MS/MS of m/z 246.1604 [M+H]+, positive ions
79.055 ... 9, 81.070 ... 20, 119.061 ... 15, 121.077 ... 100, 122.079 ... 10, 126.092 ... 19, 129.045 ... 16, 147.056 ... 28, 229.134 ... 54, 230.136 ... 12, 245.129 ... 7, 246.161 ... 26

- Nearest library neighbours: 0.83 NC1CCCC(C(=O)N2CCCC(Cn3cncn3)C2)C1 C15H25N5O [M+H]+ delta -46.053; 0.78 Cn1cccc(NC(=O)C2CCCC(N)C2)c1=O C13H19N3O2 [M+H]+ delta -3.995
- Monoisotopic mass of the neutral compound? 245.1528
- Which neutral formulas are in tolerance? C14H19N3O (+1.3 ppm), C11H20FN3O2 (-3.4 ppm), C7H16FN9 (+7.6 ppm); 6 CHNOPSFCl formulas within 10 ppm
- Formula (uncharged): C14H19N3O
- Predicted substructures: amide; primary amine; pyridine
- Annotation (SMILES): NC1CCCC(C(=O)N2CCc3ccncc32)C1
- What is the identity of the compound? 3-{1H,2H,3H-pyrrolo[2,3-c]pyridine-1-carbonyl}cyclohexan-1-amine
- Which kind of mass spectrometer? Bruker timsTOF Pro 2
- Which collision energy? stepped 20/40/60 eV
- CCS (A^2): 160.8
